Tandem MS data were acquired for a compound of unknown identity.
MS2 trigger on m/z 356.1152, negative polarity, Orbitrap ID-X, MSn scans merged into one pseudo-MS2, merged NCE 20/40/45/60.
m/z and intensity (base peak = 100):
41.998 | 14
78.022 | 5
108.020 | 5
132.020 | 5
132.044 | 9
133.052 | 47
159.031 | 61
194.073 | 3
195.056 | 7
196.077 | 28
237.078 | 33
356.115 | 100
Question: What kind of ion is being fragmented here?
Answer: [M-H]-
Question: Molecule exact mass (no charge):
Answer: 357.1226
Question: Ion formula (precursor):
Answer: C20H14N5O2-
Question: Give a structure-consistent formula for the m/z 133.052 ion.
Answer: C6H5N4-
Question: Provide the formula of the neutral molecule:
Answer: C20H15N5O2
Question: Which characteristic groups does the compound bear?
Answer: amide; benzene ring; pyridine
Question: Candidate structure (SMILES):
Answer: O=C(Nc1ccccc1)c1cccc(C(=O)Nc2ccc3nncn3c2)c1
